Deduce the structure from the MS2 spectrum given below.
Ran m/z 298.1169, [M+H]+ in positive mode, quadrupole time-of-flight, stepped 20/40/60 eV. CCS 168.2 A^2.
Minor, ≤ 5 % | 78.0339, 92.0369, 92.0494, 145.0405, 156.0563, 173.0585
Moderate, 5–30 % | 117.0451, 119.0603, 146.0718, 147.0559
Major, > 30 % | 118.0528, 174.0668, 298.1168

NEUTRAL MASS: 297.1089
PRECURSOR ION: C14H15F3N3O+
FRAGMENTS: 174.0668 C9H8N3O+; 147.0559 C8H7N2O+; 146.0718 C8H8N3+; 118.0528 C7H6N2+; 117.0451 C7H5N2+
FORMULA: C14H14F3N3O
RDBE: 8
GROUPS: amide, pyridine, imidazole, trifluoromethyl
SMILES: CC1(CC(F)(F)F)CN(C(=O)c2ccc3nccn3c2)C1
